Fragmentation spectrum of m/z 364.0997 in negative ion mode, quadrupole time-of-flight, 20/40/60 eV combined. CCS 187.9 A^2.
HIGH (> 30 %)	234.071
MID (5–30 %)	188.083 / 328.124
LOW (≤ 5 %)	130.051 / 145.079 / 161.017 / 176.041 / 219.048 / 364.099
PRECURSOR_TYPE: [M+Cl]-
Candidate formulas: C16H19N5OS (-2.2 ppm), C17H20N3O2P (+3.0 ppm), C12H25Cl2N3O3 (+9.1 ppm), C11H25ClN3O4P (+9.7 ppm); 46 CHNOPSFCl formulas within 10 ppm
Chemical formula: C16H19N5OS
Assigned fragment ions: 328.124 C16H18N5OS-; 234.071 C11H12N3OS-; 188.083 C10H10N3O-; 176.041 C9H8N2S-
Neutral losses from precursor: ClH (hydrogen chloride) to 328.124
Predicted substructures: amide, thioether, benzene ring, imidazole
Which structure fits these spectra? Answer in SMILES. CSCc1nc2ccccc2n1CC(=O)NCc1nc[nH]c1C
